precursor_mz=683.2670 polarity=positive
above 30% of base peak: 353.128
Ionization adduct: [2M+Na]+. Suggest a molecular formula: C18H19FN2O3. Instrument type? Bruker timsTOF Pro 2. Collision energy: 40 eV. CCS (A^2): 246.3.
